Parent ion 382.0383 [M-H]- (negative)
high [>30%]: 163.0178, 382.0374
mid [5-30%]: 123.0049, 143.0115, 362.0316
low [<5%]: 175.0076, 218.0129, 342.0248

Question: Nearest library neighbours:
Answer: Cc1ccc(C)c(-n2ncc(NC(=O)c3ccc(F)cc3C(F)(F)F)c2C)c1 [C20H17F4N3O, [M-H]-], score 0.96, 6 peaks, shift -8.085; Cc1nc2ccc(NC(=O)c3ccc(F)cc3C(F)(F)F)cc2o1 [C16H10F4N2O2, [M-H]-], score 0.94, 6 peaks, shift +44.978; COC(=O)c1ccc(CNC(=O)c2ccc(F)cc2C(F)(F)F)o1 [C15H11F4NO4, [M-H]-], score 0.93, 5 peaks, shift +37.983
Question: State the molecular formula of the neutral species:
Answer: C17H10ClF4N3O
Question: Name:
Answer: N-[1-(2-chlorophenyl)-1H-pyrazol-3-yl]-4-fluoro-2-(trifluoromethyl)benzamide
Question: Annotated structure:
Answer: O=C(Nc1ccn(-c2ccccc2Cl)n1)c1ccc(F)cc1C(F)(F)F
Question: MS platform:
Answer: Bruker timsTOF Pro 2
Question: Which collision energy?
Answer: 20/40/60 eV combined
Question: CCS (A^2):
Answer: 184.5
